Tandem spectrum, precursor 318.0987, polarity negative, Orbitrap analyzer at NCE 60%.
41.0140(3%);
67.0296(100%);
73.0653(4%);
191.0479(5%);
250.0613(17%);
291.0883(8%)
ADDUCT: [M-H]-
NEUTRAL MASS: 319.1069
FORMULA: C17H13N5O2
FRAGMENTS: 291.0883 C16H11N4O2-
GROUPS: ester, methoxy, benzene ring, pyridine, indole, pyrimidine
SMILES: COC(=O)c1cc2c([nH]c3ccccc32)c(-c2ccnc(N)n2)n1
